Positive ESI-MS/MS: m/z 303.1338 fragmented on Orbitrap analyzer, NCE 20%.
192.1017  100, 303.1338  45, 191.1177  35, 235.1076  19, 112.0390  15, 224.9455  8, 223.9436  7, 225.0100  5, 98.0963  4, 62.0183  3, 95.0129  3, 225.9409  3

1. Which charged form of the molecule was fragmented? [M+H]+
2. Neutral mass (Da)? 302.1267
3. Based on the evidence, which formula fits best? C16H18N2O4
4. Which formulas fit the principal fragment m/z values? 235.1076 C12H15N2O3+, 192.1017 C11H14NO2+, 191.1177 C11H15N2O+, 112.0390 C5H6NO2+, 98.0963 C6H12N+, 95.0129 C5H3O2+
5. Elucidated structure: O=C(NC1CCCCC1NC(=O)c1ccco1)c1ccco1
6. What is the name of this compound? N-[2-(2-furoylamino)cyclohexyl]-2-furamide
